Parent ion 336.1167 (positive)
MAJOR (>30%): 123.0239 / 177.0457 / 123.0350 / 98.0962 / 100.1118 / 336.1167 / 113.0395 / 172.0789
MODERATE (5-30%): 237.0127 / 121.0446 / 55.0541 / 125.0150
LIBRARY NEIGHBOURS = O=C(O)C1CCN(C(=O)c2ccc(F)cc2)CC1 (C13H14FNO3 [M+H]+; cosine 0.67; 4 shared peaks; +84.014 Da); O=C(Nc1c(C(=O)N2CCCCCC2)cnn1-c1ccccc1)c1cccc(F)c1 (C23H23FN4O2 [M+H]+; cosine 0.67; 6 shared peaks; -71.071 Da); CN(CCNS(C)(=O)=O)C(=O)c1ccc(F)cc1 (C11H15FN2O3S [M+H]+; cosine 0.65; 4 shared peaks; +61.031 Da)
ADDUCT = [M+H]+
CANDIDATE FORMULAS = C11H19ClFN7S (-0.3 ppm), C15H20ClF2NO3 (-1.7 ppm), C18H19ClFNO2 (+1.8 ppm), C16H18FN3O2S (-2.8 ppm); 33 CHNOPSFCl formulas within 5 ppm
FORMULA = C16H18FN3O2S
RDBE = 9
SMILES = O=C(CSc1nnc(-c2ccc(F)cc2)o1)N1CCCCC1C
INSTRUMENT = Orbitrap ID-X, MSn scans merged into one pseudo-MS2
COLLISION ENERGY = merged NCE 20/30/40/60
